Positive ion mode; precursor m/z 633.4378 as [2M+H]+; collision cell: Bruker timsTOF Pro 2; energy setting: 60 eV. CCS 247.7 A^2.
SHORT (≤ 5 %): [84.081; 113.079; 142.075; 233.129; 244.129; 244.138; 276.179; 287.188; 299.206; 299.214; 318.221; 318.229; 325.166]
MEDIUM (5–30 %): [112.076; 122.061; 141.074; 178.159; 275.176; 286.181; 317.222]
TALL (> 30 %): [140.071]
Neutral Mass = 316.2151
Formula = C19H28N2O2
Fragments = 317.222 C19H29N2O2+, 286.181 C18H24NO2+, 275.176 C16H23N2O2+, 178.159 C12H20N+, 140.071 C7H10NO2+, 122.061 C7H8NO+, 112.076 C6H10NO+
Rdbe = 7
Smiles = CC(C)c1cccc(C(C)C)c1NC(=O)C1CCN(C)C(=O)C1
